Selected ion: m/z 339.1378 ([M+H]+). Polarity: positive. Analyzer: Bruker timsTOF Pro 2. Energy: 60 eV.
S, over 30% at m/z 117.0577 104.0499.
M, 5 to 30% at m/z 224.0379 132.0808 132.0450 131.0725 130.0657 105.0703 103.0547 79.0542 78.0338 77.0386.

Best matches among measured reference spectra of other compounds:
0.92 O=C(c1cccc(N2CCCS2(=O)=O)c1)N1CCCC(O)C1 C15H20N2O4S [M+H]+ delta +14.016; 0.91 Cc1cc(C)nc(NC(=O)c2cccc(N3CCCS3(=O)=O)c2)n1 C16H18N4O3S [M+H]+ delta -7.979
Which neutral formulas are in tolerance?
C16H22N2O4S (+1.5 ppm), C11H22F4N2O3S (+5.3 ppm), C8H21ClF2N6O4 (+7.2 ppm); 67 CHNOPSFCl formulas within 10 ppm
Which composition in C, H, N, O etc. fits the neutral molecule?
C16H22N2O4S
Can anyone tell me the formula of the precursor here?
C16H23N2O4S+
Class-specific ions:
77.0386 = phenyl
Which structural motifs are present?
amide; aniline nitrogen; sulfonamide; benzene ring
Structural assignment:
CC(NC(=O)c1cccc(N2CCCS2(=O)=O)c1)C1CCCO1
